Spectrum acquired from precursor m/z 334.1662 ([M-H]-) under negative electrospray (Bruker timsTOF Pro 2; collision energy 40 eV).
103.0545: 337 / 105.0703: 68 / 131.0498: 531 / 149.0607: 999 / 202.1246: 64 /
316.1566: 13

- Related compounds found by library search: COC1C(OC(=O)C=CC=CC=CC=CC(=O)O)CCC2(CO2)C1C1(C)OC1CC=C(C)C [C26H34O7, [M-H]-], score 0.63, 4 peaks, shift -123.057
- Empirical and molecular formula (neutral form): C18H25NO5
- Which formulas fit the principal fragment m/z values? 202.1246 C13H16NO-; 149.0607 C9H9O2-; 131.0498 C9H7O-; 105.0703 C8H9-; 103.0545 C8H7-
- Annotated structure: COCC1CN(C(=O)CCc2ccccc2C(=O)O)CC(C)(C)O1
